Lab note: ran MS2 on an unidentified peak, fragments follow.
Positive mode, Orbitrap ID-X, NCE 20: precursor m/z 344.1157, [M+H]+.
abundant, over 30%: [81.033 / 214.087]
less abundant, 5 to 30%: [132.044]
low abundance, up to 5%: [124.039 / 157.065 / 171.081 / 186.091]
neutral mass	343.1088
precursor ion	C18H19ClN3O2+
formula	C18H18ClN3O2
rdbe	11
groups	amide, benzene ring, furan, pyrazole, aryl chloride
smiles	Cc1nn(Cc2ccc(C(=O)NCc3ccccc3)o2)c(C)c1Cl
